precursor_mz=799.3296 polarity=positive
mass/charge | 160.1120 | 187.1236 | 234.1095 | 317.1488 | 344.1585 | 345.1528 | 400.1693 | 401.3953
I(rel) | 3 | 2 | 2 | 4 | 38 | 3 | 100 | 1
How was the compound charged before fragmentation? [2M+H]+
Top-ranked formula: C19H19F2N7O
Can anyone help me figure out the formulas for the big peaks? 400.1693 C19H20F2N7O+
Propose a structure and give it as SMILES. O=C(NCC12CCCC1CN(c1ccc3nnnn3n1)C2)c1c(F)cccc1F
Which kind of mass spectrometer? Bruker timsTOF Pro 2
CE: 40 eV
Collision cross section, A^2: 273.1
